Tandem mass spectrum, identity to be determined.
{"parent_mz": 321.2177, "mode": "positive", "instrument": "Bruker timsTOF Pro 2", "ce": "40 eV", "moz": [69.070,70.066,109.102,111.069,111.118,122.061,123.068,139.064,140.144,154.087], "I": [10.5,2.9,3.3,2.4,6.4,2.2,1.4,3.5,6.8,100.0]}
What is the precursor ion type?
[M+H]+
Mass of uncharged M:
320.2100
Annotated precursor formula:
C18H29N2O3+
Assign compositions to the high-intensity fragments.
154.087 C8H12NO2+, 140.144 C9H18N+, 69.070 C5H9+
Peak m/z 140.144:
C9H18N+
What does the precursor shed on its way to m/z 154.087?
C10H17NO
Identify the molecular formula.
C18H28N2O3
Unsaturation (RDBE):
6
Present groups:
amide, methoxy, secondary amine, benzene ring
Resolved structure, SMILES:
COc1cc(NC(=O)CNC2CCC(C)C(C)C2)cc(OC)c1
